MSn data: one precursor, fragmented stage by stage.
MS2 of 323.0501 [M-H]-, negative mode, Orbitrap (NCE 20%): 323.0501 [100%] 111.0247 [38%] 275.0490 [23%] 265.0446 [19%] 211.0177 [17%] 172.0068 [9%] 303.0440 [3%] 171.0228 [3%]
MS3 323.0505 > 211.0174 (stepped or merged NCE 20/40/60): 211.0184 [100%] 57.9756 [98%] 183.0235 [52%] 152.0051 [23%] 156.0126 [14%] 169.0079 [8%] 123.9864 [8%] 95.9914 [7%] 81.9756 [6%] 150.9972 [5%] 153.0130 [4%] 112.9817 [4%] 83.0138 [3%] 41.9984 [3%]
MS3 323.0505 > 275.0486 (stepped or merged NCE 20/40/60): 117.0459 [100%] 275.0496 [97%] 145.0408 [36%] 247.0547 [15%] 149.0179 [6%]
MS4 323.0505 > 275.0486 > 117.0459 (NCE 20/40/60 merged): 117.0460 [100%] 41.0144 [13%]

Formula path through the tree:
C14H12FN2O4S- -(C6H5FO)-> C8H7N2O3S-
C14H12FN2O4S- -(CHFO)-> C13H11N2O3S-
Q: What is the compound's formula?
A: C14H13FN2O4S
Q: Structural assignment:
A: COC(=O)c1sc(NC(=O)COc2ccccc2F)nc1C
Q: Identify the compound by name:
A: methyl 2-{[(2-fluorophenoxy)acetyl]amino}-4-methyl-1,3-thiazole-5-carboxylate
